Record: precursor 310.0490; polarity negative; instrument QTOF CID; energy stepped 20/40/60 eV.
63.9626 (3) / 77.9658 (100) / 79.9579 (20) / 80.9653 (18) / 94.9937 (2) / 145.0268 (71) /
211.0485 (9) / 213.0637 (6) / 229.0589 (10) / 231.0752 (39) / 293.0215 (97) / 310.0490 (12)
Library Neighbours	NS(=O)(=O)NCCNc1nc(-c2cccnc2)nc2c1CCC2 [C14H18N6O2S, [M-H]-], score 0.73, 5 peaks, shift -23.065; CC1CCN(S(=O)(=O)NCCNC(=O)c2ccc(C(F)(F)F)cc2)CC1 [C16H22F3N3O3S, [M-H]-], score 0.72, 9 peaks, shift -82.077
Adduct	[M-H]-
Neutral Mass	311.0551
Candidate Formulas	C10H15FNO7P (-2.4 ppm), C10H12F3N3O3S (+3.6 ppm), C11H5F4N7 (+6.5 ppm); 67 CHNOPSFCl formulas within 10 ppm
Formula	C10H12F3N3O3S
Fragments	293.0215 C10H8F3N2O3S-, 231.0752 C10H10F3N2O-, 229.0589 C10H8F3N2O-, 213.0637 C10H8F3N2-, 211.0485 C10H6F3N2-, 145.0268 C7H4F3-, 79.9579 O3S-, 77.9658 NO2S-
Smiles	NS(=O)(=O)NCCNC(=O)c1ccc(C(F)(F)F)cc1
